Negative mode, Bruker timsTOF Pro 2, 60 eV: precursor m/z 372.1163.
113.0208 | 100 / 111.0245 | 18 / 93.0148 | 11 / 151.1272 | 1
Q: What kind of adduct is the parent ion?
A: [M-H]-
Q: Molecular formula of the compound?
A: C19H17F2N3O3
Q: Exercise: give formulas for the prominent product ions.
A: 113.0208 C6H3F2-; 93.0148 C6H2F-
Q: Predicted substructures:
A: carboxylic acid, amide, benzene ring, pyridine, aryl fluoride
Q: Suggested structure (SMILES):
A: O=C(O)CCN(Cc1cccc(F)c1F)C(=O)Cc1c[nH]c2ncccc12
